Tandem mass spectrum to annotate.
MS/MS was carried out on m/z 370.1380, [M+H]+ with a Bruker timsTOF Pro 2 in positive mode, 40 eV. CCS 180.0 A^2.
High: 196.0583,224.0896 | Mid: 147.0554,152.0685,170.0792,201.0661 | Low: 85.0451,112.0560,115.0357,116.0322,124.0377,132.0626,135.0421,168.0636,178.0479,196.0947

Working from [M+H]+: M = 370.1380 - 1.0073 = 369.1307 Da.
Of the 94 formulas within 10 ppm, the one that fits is C17H18F3N3O3 (+1.9 ppm, RDBE 9).
Given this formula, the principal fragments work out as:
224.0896 C9H13F3NO2+, loss of C8H6N2O
201.0661 C11H9N2O2+, loss of C6H10F3NO
196.0947 C8H13F3NO+, loss of C9H6N2O2
196.0583 C7H9F3NO2+, loss of C10H10N2O
170.0792 C6H11F3NO+, loss of C11H8N2O2
152.0685 C6H9F3N+, loss of C11H10N2O3
147.0554 C8H7N2O+, loss of C9H12F3NO2
135.0421 C6H6F3+, loss of C11H13N3O3
115.0357 C6H5F2+, loss of C11H14FN3O3
The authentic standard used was 3-{3-[3-hydroxy-3-(trifluoromethyl)piperidin-1-yl]-3-oxopropyl}-3,4-dihydroquinazolin-4-one, C17H18F3N3O3, SMILES O=C(CCn1cnc2ccccc2c1=O)N1CCCC(O)(C(F)(F)F)C1.
